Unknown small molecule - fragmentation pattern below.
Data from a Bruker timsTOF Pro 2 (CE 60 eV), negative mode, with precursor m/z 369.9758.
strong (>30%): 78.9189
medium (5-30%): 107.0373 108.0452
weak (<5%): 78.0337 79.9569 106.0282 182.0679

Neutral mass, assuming [M-H]-: 369.9758 + 1.0073 = 370.9831 Da.
Allowing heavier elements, C14H14BrNO4S fits at +1.0 ppm (RDBE 8).
Assigned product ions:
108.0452 C6H6NO-, loss of C8H7BrO3S
107.0373 C6H5NO-, loss of C8H8BrO3S
78.9189 Br-, loss of C14H13NO4S; bromide
The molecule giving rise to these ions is COc1cc(C)c(Br)cc1S(=O)(=O)Nc1cccc(O)c1 (C14H14BrNO4S).
